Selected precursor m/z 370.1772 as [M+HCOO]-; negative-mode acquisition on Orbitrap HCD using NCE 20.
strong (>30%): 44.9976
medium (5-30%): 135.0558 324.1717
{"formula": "C19H23N3O2", "precursor_ion": "C20H24N3O4-", "fragments": "324.1717 C19H22N3O2-, 135.0558 C7H7N2O-", "smiles": "CCC(C(=O)NCCn1cnc(C2CC2)cc1=O)c1ccccc1", "name": "N-[2-(4-cyclopropyl-6-oxo-1,6-dihydropyrimidin-1-yl)ethyl]-2-phenylbutanamide"}
